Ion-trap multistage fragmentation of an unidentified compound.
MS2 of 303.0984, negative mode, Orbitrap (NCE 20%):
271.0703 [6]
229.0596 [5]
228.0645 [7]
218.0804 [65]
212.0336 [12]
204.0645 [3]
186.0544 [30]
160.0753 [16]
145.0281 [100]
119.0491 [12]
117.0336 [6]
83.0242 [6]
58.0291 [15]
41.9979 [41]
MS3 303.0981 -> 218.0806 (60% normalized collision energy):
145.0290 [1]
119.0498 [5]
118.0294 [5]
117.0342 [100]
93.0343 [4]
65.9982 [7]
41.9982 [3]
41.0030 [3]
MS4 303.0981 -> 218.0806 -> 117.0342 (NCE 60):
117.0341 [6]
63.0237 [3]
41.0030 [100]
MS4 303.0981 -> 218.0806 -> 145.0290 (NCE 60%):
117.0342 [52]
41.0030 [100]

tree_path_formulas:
C15H15N2O5- -(C3H3NO2)-> C12H12NO3- -(C4H7NO2)-> C8H5O-
C15H15N2O5- -(C3H3NO2)-> C12H12NO3- -(C3H7NO)-> C9H5O2-
{"adduct": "[M-H]-", "formula": "C15H16N2O5", "smiles": "CC(=O)N1C(=O)NC2(C)Oc3ccccc3C1C2C(=O)OC", "name": "(Chimeric precursor selection)"}
